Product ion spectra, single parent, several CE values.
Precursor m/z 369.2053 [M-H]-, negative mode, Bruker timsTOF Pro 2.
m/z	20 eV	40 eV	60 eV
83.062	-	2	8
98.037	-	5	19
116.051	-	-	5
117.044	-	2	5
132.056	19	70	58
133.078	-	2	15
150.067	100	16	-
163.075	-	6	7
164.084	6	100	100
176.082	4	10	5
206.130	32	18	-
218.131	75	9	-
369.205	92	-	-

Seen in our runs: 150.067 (C7H8N3O-) tops the low-energy scan, 164.084 (C8H10N3O-) tops the high-energy scan.
Determine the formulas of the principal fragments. 218.131 C12H16N3O-; 206.130 C11H16N3O-; 164.084 C8H10N3O-; 150.067 C7H8N3O-; 132.056 C7H6N3-; 98.037 C3H4N3O-. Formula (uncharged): C19H26N6O2. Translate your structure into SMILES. CNc1ncccc1C(=O)N1CCC(C2CC2)C1c1n[nH]c(=O)n1C(C)C.
